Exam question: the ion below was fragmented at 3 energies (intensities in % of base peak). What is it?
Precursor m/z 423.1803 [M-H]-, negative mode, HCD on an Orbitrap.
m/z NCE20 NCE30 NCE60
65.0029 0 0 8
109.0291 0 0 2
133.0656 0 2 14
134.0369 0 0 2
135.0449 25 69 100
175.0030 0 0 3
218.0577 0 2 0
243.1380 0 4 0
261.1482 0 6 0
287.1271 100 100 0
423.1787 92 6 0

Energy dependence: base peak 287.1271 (C17H19O4-) at low CE -> 135.0449 (C8H7O2-) at high CE.
What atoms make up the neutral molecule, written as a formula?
C25H28O6
What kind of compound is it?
Phenylpropanoids and polyketides > Flavonoids > Flavans
Natural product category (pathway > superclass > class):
Shikimates and Phenylpropanoids; Flavonoids
Annotated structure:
CC(C)=CCc1c(O)c(CC=C(C)C)c2c(c1O)C(=O)CC(c1cc(O)cc(O)c1)O2
Identify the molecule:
Monotesone B
It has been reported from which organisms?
Monotes engleri
